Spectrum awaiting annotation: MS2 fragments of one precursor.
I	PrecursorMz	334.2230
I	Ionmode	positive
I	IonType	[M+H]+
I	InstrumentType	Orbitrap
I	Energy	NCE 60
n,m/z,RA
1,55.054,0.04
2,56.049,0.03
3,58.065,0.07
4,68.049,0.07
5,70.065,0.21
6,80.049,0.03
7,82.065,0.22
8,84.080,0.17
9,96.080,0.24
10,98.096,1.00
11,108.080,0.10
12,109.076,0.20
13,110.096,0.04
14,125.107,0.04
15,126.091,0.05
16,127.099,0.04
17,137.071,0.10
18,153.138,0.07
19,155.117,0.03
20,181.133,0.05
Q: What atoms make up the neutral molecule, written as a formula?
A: C17H27N5O2
Q: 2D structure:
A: CCN1CCCC(N2CC(NC(=O)Cc3cc(C)nn3C)C2)C1=O
